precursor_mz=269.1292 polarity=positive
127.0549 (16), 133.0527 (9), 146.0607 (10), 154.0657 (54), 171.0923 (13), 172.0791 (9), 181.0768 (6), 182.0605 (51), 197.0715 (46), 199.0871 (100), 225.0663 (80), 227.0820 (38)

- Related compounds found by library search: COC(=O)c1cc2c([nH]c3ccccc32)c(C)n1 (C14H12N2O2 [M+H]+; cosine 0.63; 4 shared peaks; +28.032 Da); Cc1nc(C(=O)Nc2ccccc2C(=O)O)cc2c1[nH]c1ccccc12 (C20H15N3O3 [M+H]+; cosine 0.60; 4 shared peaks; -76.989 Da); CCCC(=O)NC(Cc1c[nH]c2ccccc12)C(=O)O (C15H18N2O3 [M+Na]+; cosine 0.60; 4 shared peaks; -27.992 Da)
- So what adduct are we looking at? [M+H]+
- Mass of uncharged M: 268.1212
- Formula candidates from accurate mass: C9H16N8S (+0.2 ppm), C16H16N2O2 (+2.8 ppm), C15H21ClO2 (-4.0 ppm), C8H21ClN6S (-6.6 ppm), C13H20N2O2S (-9.8 ppm); 19 CHNOPSFCl formulas within 10 ppm
- What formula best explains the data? C16H16N2O2
- Structure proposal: CC(C)Oc1ccccc1-c1cnc2c(c1)CC(=O)N2
- Instrument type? Bruker timsTOF Pro 2
- CE: 40 eV
- CCS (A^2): 167.4
